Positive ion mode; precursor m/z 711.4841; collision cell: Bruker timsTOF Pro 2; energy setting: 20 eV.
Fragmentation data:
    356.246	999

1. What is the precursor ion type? [2M+H]+
2. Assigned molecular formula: C20H29N5O
3. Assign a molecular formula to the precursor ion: C40H59N10O2+
4. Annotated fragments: 356.246 C20H30N5O+
